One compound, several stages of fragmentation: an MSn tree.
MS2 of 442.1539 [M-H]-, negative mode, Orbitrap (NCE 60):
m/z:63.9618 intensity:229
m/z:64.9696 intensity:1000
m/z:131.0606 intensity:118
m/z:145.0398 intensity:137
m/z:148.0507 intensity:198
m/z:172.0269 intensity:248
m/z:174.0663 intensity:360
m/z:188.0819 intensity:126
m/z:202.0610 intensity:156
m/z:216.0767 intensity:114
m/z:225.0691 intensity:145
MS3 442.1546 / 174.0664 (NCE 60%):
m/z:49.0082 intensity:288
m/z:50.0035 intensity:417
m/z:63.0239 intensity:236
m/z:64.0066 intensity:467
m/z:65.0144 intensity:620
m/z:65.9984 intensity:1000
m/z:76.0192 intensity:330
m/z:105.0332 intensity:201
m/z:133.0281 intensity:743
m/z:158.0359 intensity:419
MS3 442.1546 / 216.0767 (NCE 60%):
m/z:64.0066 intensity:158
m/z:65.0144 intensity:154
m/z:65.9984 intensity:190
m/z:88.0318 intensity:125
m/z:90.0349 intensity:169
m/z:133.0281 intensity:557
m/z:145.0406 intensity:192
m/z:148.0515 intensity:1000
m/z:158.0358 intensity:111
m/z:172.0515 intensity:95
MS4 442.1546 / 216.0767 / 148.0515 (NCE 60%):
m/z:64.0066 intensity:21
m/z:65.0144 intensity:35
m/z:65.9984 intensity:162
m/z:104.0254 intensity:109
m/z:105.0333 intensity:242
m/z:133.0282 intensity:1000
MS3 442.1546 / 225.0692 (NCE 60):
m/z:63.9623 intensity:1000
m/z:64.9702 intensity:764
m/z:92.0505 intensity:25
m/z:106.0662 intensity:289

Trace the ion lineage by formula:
C21H24N5O4S-, minus C11H11N3O2 gives C10H13N2O2S-
formula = C21H25N5O4S
smiles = Cc1oc(-c2[nH]ncc2C(=O)N(C)C)cc1S(=O)(=O)N1CCN(c2ccccc2)CC1
name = N,N-DIMETHYL-5-{5-METHYL-4-[(4-PHENYLPIPERAZIN-1-YL)SULFONYL]FURAN-2-YL}-1H-PYRAZOLE-4-CARBOXAMIDE
